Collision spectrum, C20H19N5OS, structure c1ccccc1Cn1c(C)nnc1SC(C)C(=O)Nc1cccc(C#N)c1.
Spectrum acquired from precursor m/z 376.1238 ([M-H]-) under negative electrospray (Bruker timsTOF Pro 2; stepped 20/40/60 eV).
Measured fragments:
MZ, rel_int, assignment
84.999, 3, C3H3NS-
113.005, 36, 
117.046, 21, C7H5N2-
169.041, 3, 
170.048, 3, 
171.057, 10, C10H7N2O-
172.088, 24, C10H10N3-
203.029, 31, C10H7N2OS-
204.060, 100, C10H10N3S-
258.071, 29, C13H12N3OS-
288.125, 8, 
376.124, 36, C20H18N5OS-
Ion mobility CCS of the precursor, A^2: 189.5
